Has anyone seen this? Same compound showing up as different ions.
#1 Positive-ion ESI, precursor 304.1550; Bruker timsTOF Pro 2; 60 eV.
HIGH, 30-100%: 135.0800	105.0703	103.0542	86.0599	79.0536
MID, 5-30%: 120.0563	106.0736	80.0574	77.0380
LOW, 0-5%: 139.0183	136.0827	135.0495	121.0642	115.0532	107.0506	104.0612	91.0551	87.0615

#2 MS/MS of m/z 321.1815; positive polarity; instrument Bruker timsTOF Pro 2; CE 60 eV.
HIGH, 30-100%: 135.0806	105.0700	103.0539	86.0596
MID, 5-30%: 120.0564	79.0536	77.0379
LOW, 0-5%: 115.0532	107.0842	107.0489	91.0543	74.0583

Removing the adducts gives 320.1743 from 304.1550 as [M+H-NH3]+, 320.1742 from 321.1815 as [M+H]+.
Predicted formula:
C17H24N2O4
Note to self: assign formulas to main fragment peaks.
from the [M+H]+ precursor, 135.0806 C9H11O+, 105.0700 C8H9+, 103.0539 C8H7+, 86.0596 C4H8NO+, 79.0536 C6H7+
Structure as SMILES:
C(C(N)=O)C1COCCN1C(=O)CC(C)c1ccccc1OC
